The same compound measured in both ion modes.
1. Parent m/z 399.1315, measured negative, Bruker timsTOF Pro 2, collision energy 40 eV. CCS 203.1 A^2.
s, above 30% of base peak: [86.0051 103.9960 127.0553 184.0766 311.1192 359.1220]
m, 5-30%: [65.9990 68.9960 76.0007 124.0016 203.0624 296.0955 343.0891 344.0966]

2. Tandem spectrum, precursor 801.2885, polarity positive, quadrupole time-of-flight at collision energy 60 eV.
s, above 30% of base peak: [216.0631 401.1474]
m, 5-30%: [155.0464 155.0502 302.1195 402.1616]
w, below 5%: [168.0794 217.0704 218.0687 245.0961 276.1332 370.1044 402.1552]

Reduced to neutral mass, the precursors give 400.1388 from 399.1315 as [M-H]-, 400.1406 from 801.2885 as [2M+H]+.
FORMULA: C22H19F3N2O2
FRAGMENTS: from the [M-H]- precursor, 359.1220 C22H16FN2O2-; 311.1192 C21H15N2O-; 184.0766 C12H10NO-; 127.0553 C10H7-; 86.0051 C3HFNO-
SMILES: CN(Cc1ccc(C(=O)NCC(F)(F)F)cc1)C(=O)c1ccc2ccccc2c1
NAME: N-methyl-N-({4-[(2,2,2-trifluoroethyl)carbamoyl]phenyl}methyl)naphthalene-2-carboxamide
